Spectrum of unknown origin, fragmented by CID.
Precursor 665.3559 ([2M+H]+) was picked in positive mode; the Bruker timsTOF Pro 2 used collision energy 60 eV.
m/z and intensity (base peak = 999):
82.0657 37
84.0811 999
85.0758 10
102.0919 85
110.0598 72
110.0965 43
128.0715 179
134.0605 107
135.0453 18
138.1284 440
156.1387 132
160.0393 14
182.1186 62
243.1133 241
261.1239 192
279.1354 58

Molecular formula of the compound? C18H24N2O4
SMILES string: O=C(O)c1cccc(CNC(=O)N2CCC(OC3CCC3)CC2)c1
